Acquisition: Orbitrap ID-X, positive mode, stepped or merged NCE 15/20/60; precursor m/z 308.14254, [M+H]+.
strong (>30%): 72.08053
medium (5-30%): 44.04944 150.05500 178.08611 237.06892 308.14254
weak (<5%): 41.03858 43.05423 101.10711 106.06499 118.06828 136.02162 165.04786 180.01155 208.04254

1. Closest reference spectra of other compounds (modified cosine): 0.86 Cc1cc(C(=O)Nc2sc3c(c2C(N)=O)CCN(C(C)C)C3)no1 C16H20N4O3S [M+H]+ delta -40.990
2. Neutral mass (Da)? 307.1354
3. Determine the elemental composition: C15H21N3O2S
4. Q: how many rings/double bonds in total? 7
5. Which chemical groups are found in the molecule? ester; tertiary amine; aniline nitrogen; benzene ring
6. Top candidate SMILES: CCCN1CNC(=S)N(c2ccc(C(=O)OCC)cc2)C1
